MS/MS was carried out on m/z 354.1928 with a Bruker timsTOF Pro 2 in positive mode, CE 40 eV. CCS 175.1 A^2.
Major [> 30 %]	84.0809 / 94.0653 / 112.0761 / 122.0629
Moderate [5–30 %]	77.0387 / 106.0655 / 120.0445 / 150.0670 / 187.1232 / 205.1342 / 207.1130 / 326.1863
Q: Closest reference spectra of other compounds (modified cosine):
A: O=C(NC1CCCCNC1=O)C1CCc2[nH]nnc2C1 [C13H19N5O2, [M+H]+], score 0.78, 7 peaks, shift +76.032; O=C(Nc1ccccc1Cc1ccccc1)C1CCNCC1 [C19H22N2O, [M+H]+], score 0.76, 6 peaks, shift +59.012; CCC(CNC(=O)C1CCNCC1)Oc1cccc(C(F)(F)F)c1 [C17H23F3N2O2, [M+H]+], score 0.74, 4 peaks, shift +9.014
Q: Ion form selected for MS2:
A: [M+H]+
Q: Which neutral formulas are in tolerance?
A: C11H25ClFN9O (+0.2 ppm), C10H25FN9O2P (+0.7 ppm), C19H23N5O2 (+1.0 ppm), C16H29F2NO3S (+5.4 ppm), C17H22F3N5 (+7.9 ppm); 34 CHNOPSFCl formulas within 10 ppm
Q: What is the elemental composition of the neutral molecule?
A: C19H23N5O2
Q: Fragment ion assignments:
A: 207.1130 C11H15N2O2+; 205.1342 C12H17N2O+; 187.1232 C12H15N2+; 120.0445 C7H6NO+; 112.0761 C6H10NO+; 94.0653 C6H8N+; 84.0809 C5H10N+; 77.0387 C6H5+
Q: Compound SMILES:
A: O=C(Nc1ccccc1)C1CCCN(C(=O)C2CCc3[nH]nnc3C2)C1
